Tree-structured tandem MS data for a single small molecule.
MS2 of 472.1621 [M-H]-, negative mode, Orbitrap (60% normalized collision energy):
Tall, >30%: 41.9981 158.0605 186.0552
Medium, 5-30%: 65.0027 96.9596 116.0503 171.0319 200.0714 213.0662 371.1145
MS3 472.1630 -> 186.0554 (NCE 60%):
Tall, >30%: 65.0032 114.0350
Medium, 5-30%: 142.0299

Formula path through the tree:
C25H22N5O5- -(C14H14N4O3)-> C11H8NO2-
FORMULA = C25H23N5O5
SMILES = Cc1cc(-c2cc(C(=O)NCc3cccc(C4(C)NC(=O)NC4=O)c3)c3c(C)noc3n2)c(C)o1
